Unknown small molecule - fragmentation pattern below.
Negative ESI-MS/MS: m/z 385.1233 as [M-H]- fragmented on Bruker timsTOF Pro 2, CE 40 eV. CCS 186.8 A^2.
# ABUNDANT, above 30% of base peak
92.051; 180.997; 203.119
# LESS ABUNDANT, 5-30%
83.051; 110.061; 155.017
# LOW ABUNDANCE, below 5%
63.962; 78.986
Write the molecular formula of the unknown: C20H22N2O4S. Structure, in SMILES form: CS(=O)(=O)c1ccccc1C(=O)N1CCCC(C(=O)Nc2ccccc2)C1.
